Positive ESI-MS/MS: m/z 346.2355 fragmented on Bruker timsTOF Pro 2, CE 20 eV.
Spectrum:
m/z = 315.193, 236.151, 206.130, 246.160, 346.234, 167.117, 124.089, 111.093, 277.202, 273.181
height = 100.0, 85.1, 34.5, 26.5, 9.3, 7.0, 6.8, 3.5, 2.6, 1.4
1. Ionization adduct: [M+H]+
2. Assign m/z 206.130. C11H16N3O+
3. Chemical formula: C17H27N7O
4. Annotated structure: Cc1nn(C)c(C)c1C1C(NC(C)CCn2cncn2)CC(=O)N1C
